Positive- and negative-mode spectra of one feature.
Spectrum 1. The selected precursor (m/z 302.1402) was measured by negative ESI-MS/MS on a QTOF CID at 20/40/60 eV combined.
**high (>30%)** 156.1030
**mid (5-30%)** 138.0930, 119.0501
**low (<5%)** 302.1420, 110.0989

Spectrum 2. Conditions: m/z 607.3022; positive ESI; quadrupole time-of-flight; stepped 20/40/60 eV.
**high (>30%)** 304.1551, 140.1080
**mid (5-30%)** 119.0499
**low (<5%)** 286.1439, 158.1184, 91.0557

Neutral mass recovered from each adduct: 303.1475 from 302.1402 as [M-H]-, 303.1475 from 607.3022 as [2M+H]+.
Question: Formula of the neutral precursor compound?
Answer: C17H21NO4
Question: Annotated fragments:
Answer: from the [M-H]- precursor, 156.1030 C8H14NO2-; 138.0930 C8H12NO-; 119.0501 C8H7O-
Question: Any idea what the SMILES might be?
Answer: O=C(O)CCC1CCCCN1C(=O)C1COc2ccccc21
